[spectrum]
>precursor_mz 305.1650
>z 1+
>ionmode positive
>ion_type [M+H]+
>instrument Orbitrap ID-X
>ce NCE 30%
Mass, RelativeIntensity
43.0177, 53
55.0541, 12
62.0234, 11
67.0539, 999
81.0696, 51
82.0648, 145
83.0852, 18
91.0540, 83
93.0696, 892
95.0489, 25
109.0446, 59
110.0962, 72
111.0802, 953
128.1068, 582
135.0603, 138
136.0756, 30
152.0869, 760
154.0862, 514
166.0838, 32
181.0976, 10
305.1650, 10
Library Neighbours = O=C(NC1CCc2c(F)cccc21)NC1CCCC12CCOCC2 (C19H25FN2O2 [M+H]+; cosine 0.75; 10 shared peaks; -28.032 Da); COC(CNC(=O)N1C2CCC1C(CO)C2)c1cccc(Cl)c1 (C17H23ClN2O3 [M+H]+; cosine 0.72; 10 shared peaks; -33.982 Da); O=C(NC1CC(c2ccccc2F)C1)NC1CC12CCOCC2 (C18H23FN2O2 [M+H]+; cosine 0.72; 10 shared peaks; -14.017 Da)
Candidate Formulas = C12H22ClFN6 (-0.4 ppm), C20H20N2O (+0.5 ppm), C10H18F2N8O (+1.8 ppm), C12H24N4O3S (+2.7 ppm), C17H21FN2O2 (-3.2 ppm); 12 CHNOPSFCl formulas within 5 ppm
Formula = C17H21FN2O2
Fragments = 111.0802 C7H11O+, 93.0696 C7H9+, 67.0539 C5H7+
Diagnostic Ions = 109.0446 = fluorobenzyl, 91.0540 = benzyl/tropylium
Smiles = O=C(NC1CC1c1cccc(F)c1)N1C2CCC1C(CO)C2
